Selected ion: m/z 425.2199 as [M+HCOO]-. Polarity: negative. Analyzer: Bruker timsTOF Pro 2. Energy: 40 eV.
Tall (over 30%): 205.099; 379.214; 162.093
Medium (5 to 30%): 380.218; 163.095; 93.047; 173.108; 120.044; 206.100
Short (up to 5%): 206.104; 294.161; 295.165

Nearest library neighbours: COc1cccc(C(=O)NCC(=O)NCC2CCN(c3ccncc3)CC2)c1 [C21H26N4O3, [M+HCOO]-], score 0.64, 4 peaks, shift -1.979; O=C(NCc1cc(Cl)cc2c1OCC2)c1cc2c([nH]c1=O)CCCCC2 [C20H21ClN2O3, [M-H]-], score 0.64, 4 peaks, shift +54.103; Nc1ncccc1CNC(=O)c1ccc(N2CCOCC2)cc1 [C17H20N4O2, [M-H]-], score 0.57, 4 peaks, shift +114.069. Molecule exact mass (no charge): 380.2212. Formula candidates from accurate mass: C15H28N10S (-0.6 ppm), C22H28N4O2 (+1.2 ppm), C14H29F5N4O2 (+1.7 ppm), C15H33N4O5P (+7.5 ppm), C10H25F5N10 (+8.7 ppm); 43 CHNOPSFCl formulas within 10 ppm. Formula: C22H28N4O2. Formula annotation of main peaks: 379.214 C22H27N4O2-, 205.099 C11H13N2O2-, 173.108 C11H13N2-, 162.093 C10H12NO-, 120.044 C7H6NO-, 93.047 C5H5N2-. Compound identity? N1-(propan-2-yl)-N4-{[1-(pyridin-4-yl)piperidin-4-yl]methyl}benzene-1,4-dicarboxamide. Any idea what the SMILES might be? CC(C)NC(=O)c1ccc(C(=O)NCC2CCN(c3ccncc3)CC2)cc1.
